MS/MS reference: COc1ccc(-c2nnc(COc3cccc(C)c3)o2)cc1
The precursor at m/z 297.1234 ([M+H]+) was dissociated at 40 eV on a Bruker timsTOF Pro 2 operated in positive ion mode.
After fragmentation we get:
  77.0392: 4
  91.0548: 2
  107.0497: 4
  133.0645: 6
  135.0446: 100
  190.0739: 8
Collision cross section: 256.7
